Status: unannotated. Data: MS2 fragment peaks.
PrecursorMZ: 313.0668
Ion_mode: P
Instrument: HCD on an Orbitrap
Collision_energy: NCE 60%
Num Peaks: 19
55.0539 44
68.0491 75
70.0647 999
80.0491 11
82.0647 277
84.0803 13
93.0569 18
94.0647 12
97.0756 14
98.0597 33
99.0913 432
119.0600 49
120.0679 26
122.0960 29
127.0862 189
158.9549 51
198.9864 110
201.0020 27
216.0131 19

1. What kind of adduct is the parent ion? [M+H]+
2. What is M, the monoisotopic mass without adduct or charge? 312.0586
3. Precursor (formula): C12H18BrN4O+
4. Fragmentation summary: 198.9864 C7H8BrN2+, 158.9549 C4H4BrN2+, 127.0862 C6H11N2O+, 119.0600 C7H7N2+, 99.0913 C5H11N2+, 82.0647 C5H8N+, 70.0647 C4H8N+, 68.0491 C4H6N+
5. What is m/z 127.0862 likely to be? C6H11N2O+
6. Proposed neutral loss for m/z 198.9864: C5H10N2O
7. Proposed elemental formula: C12H17BrN4O
8. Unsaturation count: 6
9. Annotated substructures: lactam, tertiary amine, pyrazole, aryl bromide
10. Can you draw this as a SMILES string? O=C1NCCCC1N1CC(Cn2cc(Br)cn2)C1
